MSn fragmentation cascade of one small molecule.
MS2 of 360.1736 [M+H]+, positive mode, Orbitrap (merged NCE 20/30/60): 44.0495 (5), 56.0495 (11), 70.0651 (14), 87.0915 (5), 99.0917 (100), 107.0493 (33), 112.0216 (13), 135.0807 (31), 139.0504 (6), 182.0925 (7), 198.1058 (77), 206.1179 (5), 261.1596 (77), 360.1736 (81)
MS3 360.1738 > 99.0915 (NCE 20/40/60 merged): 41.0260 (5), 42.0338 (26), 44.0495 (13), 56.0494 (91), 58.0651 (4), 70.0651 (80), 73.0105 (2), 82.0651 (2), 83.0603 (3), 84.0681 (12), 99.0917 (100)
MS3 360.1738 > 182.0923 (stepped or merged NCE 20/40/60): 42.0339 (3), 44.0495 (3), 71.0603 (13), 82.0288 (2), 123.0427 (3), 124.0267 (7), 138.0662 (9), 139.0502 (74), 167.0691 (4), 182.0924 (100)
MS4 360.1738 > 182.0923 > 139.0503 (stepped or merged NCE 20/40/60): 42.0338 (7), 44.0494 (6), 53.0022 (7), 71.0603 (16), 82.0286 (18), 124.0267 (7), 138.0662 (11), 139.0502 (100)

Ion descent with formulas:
C19H26N3O2S+ -(C14H15NO2S)-> C5H11N2+
Proposed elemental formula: C19H25N3O2S. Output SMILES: CCOc1ccc(CC(=O)N2CCN(Cc3nc(C)cs3)CC2)cc1.
